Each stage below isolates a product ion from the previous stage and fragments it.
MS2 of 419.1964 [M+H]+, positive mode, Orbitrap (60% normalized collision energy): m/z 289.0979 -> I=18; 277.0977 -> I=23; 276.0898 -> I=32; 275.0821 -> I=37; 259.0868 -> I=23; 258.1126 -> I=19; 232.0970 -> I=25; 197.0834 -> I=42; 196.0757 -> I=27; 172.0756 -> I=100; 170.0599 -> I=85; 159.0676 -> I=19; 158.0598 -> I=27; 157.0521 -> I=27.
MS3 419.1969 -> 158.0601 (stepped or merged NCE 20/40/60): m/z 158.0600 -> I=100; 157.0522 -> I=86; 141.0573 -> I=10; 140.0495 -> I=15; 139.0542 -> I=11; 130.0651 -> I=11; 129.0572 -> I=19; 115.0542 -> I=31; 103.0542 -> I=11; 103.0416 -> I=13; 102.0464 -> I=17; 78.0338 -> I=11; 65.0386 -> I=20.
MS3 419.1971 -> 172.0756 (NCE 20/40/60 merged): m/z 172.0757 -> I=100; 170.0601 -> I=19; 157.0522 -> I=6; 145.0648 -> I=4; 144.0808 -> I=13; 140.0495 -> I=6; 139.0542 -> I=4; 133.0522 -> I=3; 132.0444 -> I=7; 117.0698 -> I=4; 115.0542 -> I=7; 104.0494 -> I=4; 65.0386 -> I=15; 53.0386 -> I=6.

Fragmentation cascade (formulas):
C25H27N2O4+ -(C15H19NO3)-> C10H8NO+
C25H27N2O4+ -(C14H17NO3)-> C11H10NO+
Best-fit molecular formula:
C25H26N2O4
Q: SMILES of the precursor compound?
CCN1C(=CC=Cc2oc3ccccc3[n+]2CCCCCC(=O)[O-])Oc2ccccc21
Can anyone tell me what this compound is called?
CY2
